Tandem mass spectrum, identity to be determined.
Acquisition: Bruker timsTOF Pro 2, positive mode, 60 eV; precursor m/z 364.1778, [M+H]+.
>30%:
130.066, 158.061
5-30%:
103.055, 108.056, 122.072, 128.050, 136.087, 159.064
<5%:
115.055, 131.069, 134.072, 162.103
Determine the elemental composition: C20H21N5O2. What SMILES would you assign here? O=C(Cc1cc2ccccc2[nH]c1=O)N1CCCN(c2cccnn2)CC1.
